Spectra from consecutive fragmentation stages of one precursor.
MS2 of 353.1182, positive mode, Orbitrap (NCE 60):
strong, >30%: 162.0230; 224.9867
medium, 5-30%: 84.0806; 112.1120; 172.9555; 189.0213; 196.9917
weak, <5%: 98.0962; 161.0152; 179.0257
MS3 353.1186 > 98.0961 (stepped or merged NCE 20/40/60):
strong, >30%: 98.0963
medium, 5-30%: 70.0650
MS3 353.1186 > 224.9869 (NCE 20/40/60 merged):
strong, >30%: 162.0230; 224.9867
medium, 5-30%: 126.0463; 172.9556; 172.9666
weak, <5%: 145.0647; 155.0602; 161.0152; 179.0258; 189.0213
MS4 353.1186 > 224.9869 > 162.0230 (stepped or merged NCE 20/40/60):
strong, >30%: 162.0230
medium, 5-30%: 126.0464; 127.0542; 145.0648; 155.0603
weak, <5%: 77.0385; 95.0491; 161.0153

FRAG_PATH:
C18H23Cl2N2O+ -(C12H11Cl2NO)-> C6H12N+
C18H23Cl2N2O+ -(C7H16N2)-> C11H7Cl2O+ -(CClO)-> C10H7Cl+
1. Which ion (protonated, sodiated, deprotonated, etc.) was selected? [M+H]+
2. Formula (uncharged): C18H22Cl2N2O
3. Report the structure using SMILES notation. CCN1CCCC1CNCc1ccc(-c2cc(Cl)ccc2Cl)o1
